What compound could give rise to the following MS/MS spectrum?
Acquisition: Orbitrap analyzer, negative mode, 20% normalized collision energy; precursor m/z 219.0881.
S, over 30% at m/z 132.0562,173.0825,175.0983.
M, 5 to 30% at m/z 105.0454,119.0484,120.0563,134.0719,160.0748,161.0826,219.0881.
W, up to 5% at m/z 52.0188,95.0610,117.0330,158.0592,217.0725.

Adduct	[M-H]-
Neutral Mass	220.0960
Precursor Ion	C10H11N4O2-
Fragments	175.0983 C9H11N4-, 173.0825 C9H9N4-, 161.0826 C8H9N4-, 160.0748 C8H8N4-, 132.0562 C7H6N3-
Neutral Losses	CO2 (carbon dioxide) to 175.0983; CH2O2 (formic acid (or H2O + CO)) to 173.0825
Formula	C10H12N4O2
Rdbe	7
Groups	carboxylic acid, pyrazole
Smiles	Cc1nn(C)cc1-c1ccn(CC(=O)O)n1
